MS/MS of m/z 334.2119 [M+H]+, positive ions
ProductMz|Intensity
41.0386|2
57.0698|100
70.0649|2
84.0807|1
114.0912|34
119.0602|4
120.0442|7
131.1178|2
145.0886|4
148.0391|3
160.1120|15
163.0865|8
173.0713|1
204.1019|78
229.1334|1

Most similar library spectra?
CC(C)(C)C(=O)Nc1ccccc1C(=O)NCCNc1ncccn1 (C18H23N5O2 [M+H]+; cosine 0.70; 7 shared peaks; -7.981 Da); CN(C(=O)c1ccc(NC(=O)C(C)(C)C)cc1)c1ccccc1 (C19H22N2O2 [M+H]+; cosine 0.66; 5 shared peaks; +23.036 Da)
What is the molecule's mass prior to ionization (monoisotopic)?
333.2052
Composition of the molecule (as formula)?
C18H27N3O3
What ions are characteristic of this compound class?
57.0698 = butyl cation
What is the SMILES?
CC(C)(C)C(=O)Nc1ccccc1C(=O)NCCN1CCOCC1
MS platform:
Orbitrap ID-X
CE:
NCE 60
